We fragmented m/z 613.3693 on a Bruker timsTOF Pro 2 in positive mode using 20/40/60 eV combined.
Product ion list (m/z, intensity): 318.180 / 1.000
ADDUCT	[2M+Na]+
NEUTRAL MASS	295.1896
FORMULA	C15H25N3O3
PRECURSOR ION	C30H50N6NaO6+
